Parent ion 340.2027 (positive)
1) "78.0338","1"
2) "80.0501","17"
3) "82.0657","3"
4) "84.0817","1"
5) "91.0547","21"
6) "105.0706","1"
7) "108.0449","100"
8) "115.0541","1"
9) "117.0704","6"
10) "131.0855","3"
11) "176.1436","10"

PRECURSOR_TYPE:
[M+H]+
Assigned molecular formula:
C20H25N3O2
Annotate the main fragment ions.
108.0449 C6H6NO+, 91.0547 C7H7+, 80.0501 C5H6N+
Identify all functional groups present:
amide; benzene ring; piperidine
Tentative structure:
Cn1cccc1C(=O)NCC(=O)N1CCC(Cc2ccccc2)CC1
Instrument:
Bruker timsTOF Pro 2
Energy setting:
60 eV
CCS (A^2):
191.4
